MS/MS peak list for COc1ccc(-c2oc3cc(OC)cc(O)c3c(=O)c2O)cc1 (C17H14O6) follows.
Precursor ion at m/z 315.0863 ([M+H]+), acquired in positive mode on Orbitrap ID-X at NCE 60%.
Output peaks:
moderate (5-30%): 135.044; 315.086
intense (30-100%): 121.064; 167.033; 229.049; 243.065; 244.073; 271.060; 272.068; 300.062
